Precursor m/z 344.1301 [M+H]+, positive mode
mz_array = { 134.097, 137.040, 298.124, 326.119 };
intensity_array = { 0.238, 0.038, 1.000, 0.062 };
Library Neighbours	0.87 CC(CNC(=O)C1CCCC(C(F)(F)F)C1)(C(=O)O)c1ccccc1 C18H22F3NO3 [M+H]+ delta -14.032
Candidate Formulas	C13H24Cl2FN3O2 (-0.4 ppm), C19H18FNO4 (+2.4 ppm), C19H21NO3S (-4.1 ppm), C16H18N5O2P (+8.8 ppm); 65 CHNOPSFCl formulas within 10 ppm
Formula	C19H18FNO4
Neutral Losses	H2O (water) to 326.119, CH2O2 (formic acid (or H2O + CO)) to 298.124
Groups	carboxylic acid; amide; benzene ring; aryl fluoride
Smiles	CC(CNC(=O)C1Cc2cc(F)ccc2O1)(C(=O)O)c1ccccc1
Name	3-[(5-fluoro-2,3-dihydro-1-benzofuran-2-yl)formamido]-2-methyl-2-phenylpropanoic acid
Instrument	Bruker timsTOF Pro 2
Collision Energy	20 eV
Ccs	178.4
